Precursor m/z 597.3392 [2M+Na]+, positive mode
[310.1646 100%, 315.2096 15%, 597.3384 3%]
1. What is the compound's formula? C15H21N5O
2. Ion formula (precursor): C30H42N10NaO2+
3. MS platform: Bruker timsTOF Pro 2
4. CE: 20/40/60 eV combined
5. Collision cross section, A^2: 241.6
